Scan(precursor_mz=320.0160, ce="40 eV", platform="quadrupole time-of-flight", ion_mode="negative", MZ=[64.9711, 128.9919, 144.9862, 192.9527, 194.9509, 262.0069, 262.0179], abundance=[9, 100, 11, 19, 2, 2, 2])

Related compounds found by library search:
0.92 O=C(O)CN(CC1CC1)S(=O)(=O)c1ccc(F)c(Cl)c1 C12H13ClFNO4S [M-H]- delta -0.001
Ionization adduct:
[M-H]-
Exact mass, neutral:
321.0238
Formula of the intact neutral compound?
C12H13ClFNO4S
Which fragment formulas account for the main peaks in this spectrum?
192.9527 C6H3ClFO2S-, 128.9919 C6H3ClF-, 64.9711 HO2S-
Rings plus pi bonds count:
6
Functional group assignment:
carboxylic acid; sulfonamide; benzene ring; aryl fluoride; aryl chloride
Translate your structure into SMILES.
C(C(=O)O)N(CC1CC1)S(=O)(=O)c1cc(F)ccc1Cl
